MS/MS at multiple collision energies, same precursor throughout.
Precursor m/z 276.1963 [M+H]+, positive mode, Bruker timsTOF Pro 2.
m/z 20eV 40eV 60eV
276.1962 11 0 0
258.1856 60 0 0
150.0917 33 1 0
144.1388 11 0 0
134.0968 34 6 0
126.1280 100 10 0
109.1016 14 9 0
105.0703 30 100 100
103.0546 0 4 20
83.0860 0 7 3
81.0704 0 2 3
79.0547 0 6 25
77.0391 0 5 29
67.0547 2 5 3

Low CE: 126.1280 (C8H16N+) most intense. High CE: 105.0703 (C8H9+) most intense.
Q: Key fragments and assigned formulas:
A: 258.1856 C17H24NO+, 150.0917 C9H12NO+, 144.1388 C8H18NO+, 134.0968 C9H12N+, 126.1280 C8H16N+, 109.1016 C8H13+, 105.0703 C8H9+, 103.0546 C8H7+
Q: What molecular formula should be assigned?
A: C17H25NO2
Q: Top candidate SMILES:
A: c1ccc(C)cc1CC(=O)NCC(O)C1CCCCC1
